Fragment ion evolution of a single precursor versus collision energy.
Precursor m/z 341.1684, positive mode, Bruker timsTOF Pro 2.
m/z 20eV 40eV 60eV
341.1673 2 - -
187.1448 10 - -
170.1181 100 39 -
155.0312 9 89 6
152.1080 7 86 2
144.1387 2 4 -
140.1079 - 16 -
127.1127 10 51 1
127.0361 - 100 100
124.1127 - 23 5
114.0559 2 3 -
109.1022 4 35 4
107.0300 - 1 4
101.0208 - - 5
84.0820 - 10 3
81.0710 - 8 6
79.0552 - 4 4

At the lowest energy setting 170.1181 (C9H16NO2+) is the base peak; at the highest, 127.0361 (C7H5F2+) is.
Give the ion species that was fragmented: [M+H]+
Peak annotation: 170.1181 C9H16NO2+; 155.0312 C8H5F2O+; 140.1079 C8H14NO+; 127.1127 C8H15O+; 127.0361 C7H5F2+; 124.1127 C8H14N+; 109.1022 C8H13+
Formula: C17H22F2N2O3
What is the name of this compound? 3-(4,6-difluoro-2,3-dihydro-1-benzofuran-3-yl)-1-[3-(oxan-2-yl)propyl]urea
2D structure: O=C(NCCCC1CCCCO1)NC1COc2cc(F)cc(F)c21
